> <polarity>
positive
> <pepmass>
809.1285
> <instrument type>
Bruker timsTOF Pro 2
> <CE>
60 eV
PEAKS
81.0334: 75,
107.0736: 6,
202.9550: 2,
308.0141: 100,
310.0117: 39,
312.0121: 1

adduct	[2M+H]+
formula	C19H17ClN2O4S
smiles	CN(c1ccccc1)S(=O)(=O)c1ccc(Cl)c(C(=O)NCc2ccco2)c1
